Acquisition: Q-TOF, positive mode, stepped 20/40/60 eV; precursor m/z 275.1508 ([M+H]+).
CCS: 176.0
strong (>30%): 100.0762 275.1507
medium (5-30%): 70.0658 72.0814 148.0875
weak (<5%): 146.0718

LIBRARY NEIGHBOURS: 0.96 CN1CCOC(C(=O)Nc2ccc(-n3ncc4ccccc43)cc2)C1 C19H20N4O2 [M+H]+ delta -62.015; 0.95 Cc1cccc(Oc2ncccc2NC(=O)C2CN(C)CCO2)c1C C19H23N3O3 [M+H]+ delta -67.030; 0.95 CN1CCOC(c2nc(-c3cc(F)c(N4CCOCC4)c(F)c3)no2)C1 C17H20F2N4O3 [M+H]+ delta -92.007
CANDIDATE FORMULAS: C6H20ClFN8O (+0.9 ppm), C9H21F3N4S (-1.4 ppm), C14H18N4O2 (+2.0 ppm), C9H19ClN8 (+5.1 ppm), C8H20F2N4O4 (-6.3 ppm); 12 CHNOPSFCl formulas within 10 ppm
FORMULA: C14H18N4O2
DIAGNOSTIC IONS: 100.0762 = methylene-morpholinium
SMILES: Cc1cc2[nH]ncc2cc1NC(=O)C1CN(C)CCO1
